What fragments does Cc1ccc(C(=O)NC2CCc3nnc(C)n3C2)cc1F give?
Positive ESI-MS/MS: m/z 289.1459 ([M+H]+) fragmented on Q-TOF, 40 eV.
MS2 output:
abundant [> 30 %]: 109.0452	136.0875	137.0402 | less abundant [5–30 %]: 110.0720	154.0980 | low abundance [≤ 5 %]: 78.0341	83.0294	95.0608	97.0640	124.0878	134.0719	289.1468
